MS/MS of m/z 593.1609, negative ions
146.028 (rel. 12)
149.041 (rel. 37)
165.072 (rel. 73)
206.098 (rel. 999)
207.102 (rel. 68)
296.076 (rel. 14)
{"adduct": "[2M-H]-", "neutral_mass": "297.0835", "formula": "C14H16FNO3S", "rdbe": "7", "smiles": "O=C(CCc1ccc(F)cc1)NC1(C(=O)O)CCSC1", "instrument": "Bruker timsTOF Pro 2", "collision_energy": "60 eV", "ccs": "235.7"}
